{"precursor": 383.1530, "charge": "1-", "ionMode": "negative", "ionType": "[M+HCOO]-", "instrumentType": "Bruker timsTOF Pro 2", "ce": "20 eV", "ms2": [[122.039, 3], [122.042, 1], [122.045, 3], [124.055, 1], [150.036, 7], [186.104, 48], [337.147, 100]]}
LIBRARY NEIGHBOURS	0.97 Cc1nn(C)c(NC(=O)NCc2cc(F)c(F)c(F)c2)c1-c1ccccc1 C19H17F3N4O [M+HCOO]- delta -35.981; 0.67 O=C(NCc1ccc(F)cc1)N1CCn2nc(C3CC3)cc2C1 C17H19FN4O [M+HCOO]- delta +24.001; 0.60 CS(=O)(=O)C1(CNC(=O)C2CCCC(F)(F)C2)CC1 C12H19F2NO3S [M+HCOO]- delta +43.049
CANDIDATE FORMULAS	C19H19FN4O (+1.5 ppm), C17H24FN2O2P (-3.4 ppm), C16H23FN4OS (-8.5 ppm); 49 CHNOPSFCl formulas within 10 ppm
FORMULA	C19H19FN4O
FRAGMENTS	337.147 C19H18FN4O-; 186.104 C11H12N3-; 150.036 C8H5FNO-
NEUTRAL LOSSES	CH2O2 (formic acid from the adduct) to 337.147
SMILES	O=C(NCc1ccc(F)cc1)Nc1c(C)nn(-c2ccccc2)c1C
NAME	3-(3,5-dimethyl-1-phenyl-1H-pyrazol-4-yl)-1-[(4-fluorophenyl)methyl]urea
